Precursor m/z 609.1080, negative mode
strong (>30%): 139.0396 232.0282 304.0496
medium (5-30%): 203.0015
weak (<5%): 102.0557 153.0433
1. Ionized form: [2M-H]-
2. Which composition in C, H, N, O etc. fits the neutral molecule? C11H15NO7S
3. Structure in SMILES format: Cc1oc(S(=O)(=O)N(C)C(C)C(=O)O)cc1C(=O)OC
4. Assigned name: (2S)-2-[N-methyl-4-(methoxycarbonyl)-5-methylfuran-2-sulfonamido]propanoic acid
5. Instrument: Bruker timsTOF Pro 2
6. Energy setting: 20/40/60 eV combined
7. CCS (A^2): 220.8
